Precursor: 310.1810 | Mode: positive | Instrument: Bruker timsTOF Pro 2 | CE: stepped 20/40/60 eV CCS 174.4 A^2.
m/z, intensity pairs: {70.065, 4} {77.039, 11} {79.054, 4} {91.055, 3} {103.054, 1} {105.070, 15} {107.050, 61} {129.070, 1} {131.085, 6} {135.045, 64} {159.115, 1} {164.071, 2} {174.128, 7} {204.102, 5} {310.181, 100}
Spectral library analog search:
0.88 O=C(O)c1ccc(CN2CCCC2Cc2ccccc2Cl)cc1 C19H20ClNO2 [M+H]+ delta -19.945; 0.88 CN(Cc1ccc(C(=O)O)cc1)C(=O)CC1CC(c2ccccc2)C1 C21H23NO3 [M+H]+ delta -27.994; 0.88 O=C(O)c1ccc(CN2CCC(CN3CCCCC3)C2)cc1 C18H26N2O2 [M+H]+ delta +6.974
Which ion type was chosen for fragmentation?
[M+H]+
Formulas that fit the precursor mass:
C13H23N7S (+0.5 ppm), C12H25ClFN5O (+1.8 ppm), C20H23NO2 (+2.7 ppm), C10H21F2N7O2 (+4.0 ppm), C14H28ClNO4 (+9.8 ppm); 20 CHNOPSFCl formulas within 10 ppm
Proposed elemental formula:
C20H23NO2
Major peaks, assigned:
204.102 C12H14NO2+, 174.128 C12H16N+, 135.045 C8H7O2+, 131.085 C10H11+, 107.050 C7H7O+, 105.070 C8H9+, 79.054 C6H7+, 77.039 C6H5+
What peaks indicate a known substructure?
91.055 = benzyl/tropylium, 77.039 = phenyl, 70.065 = pyrrolinium (proline/pyrrolidine immonium)
Elucidated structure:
Cc1ccc(CC2CCCN2Cc2ccc(C(=O)O)cc2)cc1
